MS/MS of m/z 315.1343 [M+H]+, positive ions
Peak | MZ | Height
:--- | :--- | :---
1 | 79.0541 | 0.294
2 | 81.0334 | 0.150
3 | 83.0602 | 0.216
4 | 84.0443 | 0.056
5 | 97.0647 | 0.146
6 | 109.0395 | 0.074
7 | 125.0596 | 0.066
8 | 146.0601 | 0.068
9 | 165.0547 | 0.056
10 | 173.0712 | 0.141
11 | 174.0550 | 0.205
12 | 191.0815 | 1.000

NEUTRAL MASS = 314.1267
FORMULA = C17H18N2O4
FRAGMENTS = 191.0815 C10H11N2O2+, 174.0550 C10H8NO2+, 83.0602 C4H7N2+, 81.0334 C5H5O+, 79.0541 C6H7+
GROUPS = benzene ring
SMILES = c12ccccc1OC(Cc1noc(C3CC4CCC3O4)n1)CO2
INSTRUMENT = Orbitrap ID-X
COLLISION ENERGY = 30% (normalized)
